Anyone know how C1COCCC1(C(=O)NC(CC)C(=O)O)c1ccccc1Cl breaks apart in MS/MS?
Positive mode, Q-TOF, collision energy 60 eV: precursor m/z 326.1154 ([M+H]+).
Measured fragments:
103.055 18
115.055 25
116.062 19
125.016 100
129.070 21
130.078 30
141.070 18
142.078 23
Ion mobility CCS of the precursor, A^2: 164.3
